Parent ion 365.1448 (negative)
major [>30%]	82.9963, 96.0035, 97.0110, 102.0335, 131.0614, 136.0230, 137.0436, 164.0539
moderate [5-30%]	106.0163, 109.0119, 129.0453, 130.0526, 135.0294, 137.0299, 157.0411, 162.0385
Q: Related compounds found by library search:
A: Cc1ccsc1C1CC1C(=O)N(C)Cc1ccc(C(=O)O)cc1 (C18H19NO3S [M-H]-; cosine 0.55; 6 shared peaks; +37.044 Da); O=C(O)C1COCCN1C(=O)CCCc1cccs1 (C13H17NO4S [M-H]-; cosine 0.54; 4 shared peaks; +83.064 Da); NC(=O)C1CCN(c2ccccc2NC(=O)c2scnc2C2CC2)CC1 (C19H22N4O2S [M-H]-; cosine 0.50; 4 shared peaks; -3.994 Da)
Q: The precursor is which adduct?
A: [M-H]-
Q: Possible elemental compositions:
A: C20H28ClO2P (+1.5 ppm), C20H22N4OS (+1.8 ppm), C19H26O5S (+5.4 ppm), C20H27FOS2 (+9.1 ppm); 81 CHNOPSFCl formulas within 10 ppm
Q: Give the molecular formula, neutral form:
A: C20H22N4OS
Q: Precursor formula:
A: C20H21N4OS-
Q: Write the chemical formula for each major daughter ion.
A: 164.0539 C9H10NS-; 137.0436 C8H9S-; 137.0299 C7H7NS-; 136.0230 C7H6NS-; 109.0119 C6H5S-; 97.0110 C5H5S-; 96.0035 C5H4S-; 82.9963 C4H3S-
Q: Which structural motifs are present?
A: urea, benzene ring, thiophene, pyrazole
Q: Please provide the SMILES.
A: O=C(Nc1cn(-c2ccccc2)nc1C)N1CCc2sccc2C1CC
Q: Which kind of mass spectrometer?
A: Bruker timsTOF Pro 2
Q: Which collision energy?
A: 60 eV
Q: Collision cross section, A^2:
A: 197.2
